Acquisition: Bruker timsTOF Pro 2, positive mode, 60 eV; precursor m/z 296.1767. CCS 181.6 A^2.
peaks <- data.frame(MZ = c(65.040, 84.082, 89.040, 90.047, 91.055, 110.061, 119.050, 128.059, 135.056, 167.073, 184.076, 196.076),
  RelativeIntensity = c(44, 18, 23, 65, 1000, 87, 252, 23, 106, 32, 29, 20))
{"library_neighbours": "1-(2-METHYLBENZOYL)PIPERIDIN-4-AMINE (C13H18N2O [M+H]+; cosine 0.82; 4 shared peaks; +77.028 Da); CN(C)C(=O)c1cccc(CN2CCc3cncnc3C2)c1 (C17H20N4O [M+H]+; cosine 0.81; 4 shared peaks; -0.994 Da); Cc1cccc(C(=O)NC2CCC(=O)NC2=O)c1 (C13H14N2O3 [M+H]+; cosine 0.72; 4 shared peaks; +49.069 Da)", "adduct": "[M+H]+", "formula": "C18H21N3O", "diagnostic_ions": "91.055 = benzyl/tropylium", "smiles": "c1ccc(C(=O)Nc2ccnc(C)c2)cc1CN1CCCC1"}
